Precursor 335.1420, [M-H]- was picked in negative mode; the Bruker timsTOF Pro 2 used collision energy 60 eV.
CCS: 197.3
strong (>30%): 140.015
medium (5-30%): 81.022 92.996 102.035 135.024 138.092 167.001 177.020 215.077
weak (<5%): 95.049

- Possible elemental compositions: C10H21FN8O2S (+0.2 ppm), C17H21FN2O4 (+2.2 ppm), C15H23F3N2OS (+2.8 ppm), C13H20N8OS (+3.6 ppm), C16H24F3O2P (+8.0 ppm); 52 CHNOPSFCl formulas within 10 ppm
- So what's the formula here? C17H21FN2O4
- Which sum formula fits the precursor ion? C17H20FN2O4-
- Substructures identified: amide; methoxy; benzene ring; aryl fluoride
- Write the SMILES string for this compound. c1c(F)c(OC)cc(OC)c1NC(=O)c1oc(CC(C)C)nc1C
- Any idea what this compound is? N-(5-fluoro-2,4-dimethoxyphenyl)-4-methyl-2-(2-methylpropyl)-1,3-oxazole-5-carboxamide
